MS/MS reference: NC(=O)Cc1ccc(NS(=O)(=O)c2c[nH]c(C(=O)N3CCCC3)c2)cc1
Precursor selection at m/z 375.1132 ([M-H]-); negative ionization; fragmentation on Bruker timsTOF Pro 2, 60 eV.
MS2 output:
162.080 100 [C9H10N2O-]; 163.088 69 [C9H11N2O-]; 135.057 13 [C7H7N2O-]; 178.075 8; 64.019 5 [C4H2N-]; 93.023 4; 148.064 3; 117.046 2 [C7H5N2-]
Ion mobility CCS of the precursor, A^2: 183.4
